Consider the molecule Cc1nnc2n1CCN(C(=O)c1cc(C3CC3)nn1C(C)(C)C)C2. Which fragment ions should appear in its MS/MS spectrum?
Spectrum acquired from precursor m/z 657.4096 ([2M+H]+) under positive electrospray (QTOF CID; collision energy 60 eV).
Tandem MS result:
- BIG PEAKS [>30%]: 139.0982 [C6H11N4+] 273.1465 [C13H17N6O+] 329.2081 [C17H25N6O+]
- MID-SIZE PEAKS [5-30%]: 135.0555 [C7H7N2O+] 191.1186 [C11H15N2O+]
CCS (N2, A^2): 264.2
